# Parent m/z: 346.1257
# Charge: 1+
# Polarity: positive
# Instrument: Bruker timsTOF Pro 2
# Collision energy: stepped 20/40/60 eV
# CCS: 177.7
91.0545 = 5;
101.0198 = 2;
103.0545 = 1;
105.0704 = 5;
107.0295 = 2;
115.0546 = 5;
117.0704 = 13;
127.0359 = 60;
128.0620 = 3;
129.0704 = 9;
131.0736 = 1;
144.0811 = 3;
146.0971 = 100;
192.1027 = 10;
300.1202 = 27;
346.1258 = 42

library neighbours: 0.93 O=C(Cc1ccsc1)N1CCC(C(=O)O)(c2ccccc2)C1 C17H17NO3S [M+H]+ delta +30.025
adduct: [M+H]+
candidate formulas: C16H18F3NO4 (-1.1 ppm), C14H21ClFN5S (-1.7 ppm), C19H17F2NO3 (+2.2 ppm), C14H26ClF2NS2 (+6.1 ppm); 67 CHNOPSFCl formulas within 10 ppm
formula: C19H17F2NO3
fragments: 300.1202 C18H16F2NO+; 129.0704 C10H9+; 127.0359 C7H5F2+; 117.0704 C9H9+; 91.0545 C7H7+
neutral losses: CH2O2 (formic acid (or H2O + CO)) to 300.1202
groups: carboxylic acid, amide, benzene ring, pyrrolidine, aryl fluoride
smiles: O=C(Cc1cc(F)ccc1F)N1CCC(C(=O)O)(c2ccccc2)C1
